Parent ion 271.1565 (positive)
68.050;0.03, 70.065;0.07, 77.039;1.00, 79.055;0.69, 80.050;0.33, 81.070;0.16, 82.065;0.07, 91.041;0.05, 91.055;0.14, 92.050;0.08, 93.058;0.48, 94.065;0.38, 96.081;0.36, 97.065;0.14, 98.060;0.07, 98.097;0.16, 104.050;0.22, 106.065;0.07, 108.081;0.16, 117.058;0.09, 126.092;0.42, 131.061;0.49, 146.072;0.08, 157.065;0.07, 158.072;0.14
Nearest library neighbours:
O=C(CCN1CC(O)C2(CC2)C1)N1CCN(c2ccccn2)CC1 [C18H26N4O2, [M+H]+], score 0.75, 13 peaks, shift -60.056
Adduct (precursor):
[M+H]+
What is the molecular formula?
C15H18N4O
Structure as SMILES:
c1(-n2ncnc2CN2CC(O)C3(CC3)C2)ccccc1
MS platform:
Bruker timsTOF Pro 2
Which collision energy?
60 eV
Collision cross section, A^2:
166.1
